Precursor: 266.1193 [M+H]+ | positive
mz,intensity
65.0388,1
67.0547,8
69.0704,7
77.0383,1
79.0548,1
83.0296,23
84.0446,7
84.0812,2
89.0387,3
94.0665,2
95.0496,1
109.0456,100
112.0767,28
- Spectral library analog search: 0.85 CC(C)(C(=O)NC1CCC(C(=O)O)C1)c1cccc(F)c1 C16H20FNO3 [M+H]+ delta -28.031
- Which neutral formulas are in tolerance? C14H16FNO3 (+2.3 ppm), C12H18F3NS (+3.1 ppm), C10H15N7S (+4.0 ppm); 17 CHNOPSFCl formulas within 10 ppm
- Anyone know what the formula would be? C14H16FNO3
- Fragment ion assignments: 112.0767 C6H10NO+, 109.0456 C7H6F+, 89.0387 C7H5+, 84.0446 C4H6NO+, 69.0704 C5H9+, 67.0547 C5H7+
- Can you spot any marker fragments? 109.0456 = fluorobenzyl
- What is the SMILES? O=C(Cc1ccccc1F)NC1CCC(C(=O)O)C1
- Which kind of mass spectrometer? Bruker timsTOF Pro 2
- Collision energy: 60 eV
- CCS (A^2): 156.9
